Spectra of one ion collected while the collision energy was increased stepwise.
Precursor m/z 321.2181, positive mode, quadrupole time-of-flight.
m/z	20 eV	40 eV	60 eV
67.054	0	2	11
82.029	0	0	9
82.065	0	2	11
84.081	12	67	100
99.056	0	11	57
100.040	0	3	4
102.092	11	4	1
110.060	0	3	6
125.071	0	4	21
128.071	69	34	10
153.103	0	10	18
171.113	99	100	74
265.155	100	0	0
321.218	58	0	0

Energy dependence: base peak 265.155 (C14H21N2O3+) at low CE -> 84.081 (C5H10N+) at high CE.
adduct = [M+H]+
fragments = 265.155 C14H21N2O3+, 171.113 C8H15N2O2+, 153.103 C8H13N2O+, 128.071 C6H10NO2+, 125.071 C6H9N2O+, 102.092 C5H12NO+, 99.056 C4H7N2O+, 84.081 C5H10N+
formula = C18H28N2O3
smiles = CC(C)(C)c1ccccc1OCCNC(=O)N1CCC(O)CC1
